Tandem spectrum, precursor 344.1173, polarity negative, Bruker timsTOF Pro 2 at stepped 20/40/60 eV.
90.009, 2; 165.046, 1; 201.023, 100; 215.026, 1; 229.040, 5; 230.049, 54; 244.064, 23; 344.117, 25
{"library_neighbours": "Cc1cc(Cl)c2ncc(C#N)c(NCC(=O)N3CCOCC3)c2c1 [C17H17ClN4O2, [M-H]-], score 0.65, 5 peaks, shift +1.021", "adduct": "[M-H]-", "formula": "C18H20ClN3O2", "precursor_ion": "C18H19ClN3O2-", "fragments": "244.064 C13H11ClN3-; 230.049 C12H9ClN3-; 201.023 C11H6ClN2-", "smiles": "Cc1cc(Cl)c2ncc(C#N)c(N(C)CC3(O)CCOCC3)c2c1", "name": "8-chloro-4-{[(4-hydroxyoxan-4-yl)methyl](methyl)amino}-6-methylquinoline-3-carbonitrile"}
